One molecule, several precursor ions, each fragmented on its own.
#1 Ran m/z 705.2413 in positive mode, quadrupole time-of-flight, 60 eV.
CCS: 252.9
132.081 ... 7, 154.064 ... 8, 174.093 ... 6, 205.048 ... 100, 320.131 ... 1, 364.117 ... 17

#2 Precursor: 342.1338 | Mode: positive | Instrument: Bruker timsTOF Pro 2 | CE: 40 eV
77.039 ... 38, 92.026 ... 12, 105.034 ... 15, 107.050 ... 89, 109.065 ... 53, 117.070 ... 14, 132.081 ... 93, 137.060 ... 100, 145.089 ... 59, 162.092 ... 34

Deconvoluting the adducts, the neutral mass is 341.1260 from 705.2413 as [2M+Na]+, 341.1265 from 342.1338 as [M+H]+.
Question: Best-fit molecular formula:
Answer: C19H19NO5
Question: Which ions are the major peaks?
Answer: from the [M+H]+ precursor, 145.089 C10H11N+, 137.060 C8H9O2+, 132.081 C9H10N+, 109.065 C7H9O+, 107.050 C7H7O+
Question: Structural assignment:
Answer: COc1cccc(OCC(=O)N2CCc3ccccc3C2C(=O)O)c1
